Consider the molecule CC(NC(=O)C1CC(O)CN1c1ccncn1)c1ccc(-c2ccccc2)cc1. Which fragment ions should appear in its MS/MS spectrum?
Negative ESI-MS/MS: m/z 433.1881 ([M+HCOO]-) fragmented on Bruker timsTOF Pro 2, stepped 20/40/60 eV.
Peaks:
# m/z  intensidade  atribuição
388.184  51
387.182  100  C23H23N4O2-
278.118  11  C18H16NO2-
146.072  83  C8H8N3-
136.055  6
136.050  6  C6H6N3O-
94.036  2
